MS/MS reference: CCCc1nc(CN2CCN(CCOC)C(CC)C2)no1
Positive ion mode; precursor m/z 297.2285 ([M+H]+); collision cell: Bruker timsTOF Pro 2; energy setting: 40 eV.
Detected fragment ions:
70.0652 177
97.0764 89
98.0968 99
100.0761 69
102.0916 71
111.0922 989
112.1124 89
125.1074 80
126.1154 359
142.1232 98
156.1262 999
185.1653 183
